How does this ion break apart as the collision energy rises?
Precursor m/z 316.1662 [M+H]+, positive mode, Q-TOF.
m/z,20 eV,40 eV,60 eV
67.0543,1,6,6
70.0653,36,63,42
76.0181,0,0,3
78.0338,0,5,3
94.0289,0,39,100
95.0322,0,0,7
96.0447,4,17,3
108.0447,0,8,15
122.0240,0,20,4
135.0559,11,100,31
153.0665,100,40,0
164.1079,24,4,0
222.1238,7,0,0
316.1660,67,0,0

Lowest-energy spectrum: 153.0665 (C7H9N2O2+) on top. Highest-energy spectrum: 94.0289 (C5H4NO+) on top.
fragments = 164.1079 C10H14NO+, 153.0665 C7H9N2O2+, 135.0559 C7H7N2O+, 122.0240 C6H4NO2+, 108.0447 C6H6NO+, 96.0447 C5H6NO+, 94.0289 C5H4NO+, 70.0653 C4H8N+
formula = C17H21N3O3
smiles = C1C=CCC1C(=O)N1CCC(Oc2ccnc(C(=O)NC)c2)C1
name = 4-{[1-(cyclopent-3-ene-1-carbonyl)pyrrolidin-3-yl]oxy}-N-methylpyridine-2-carboxamide
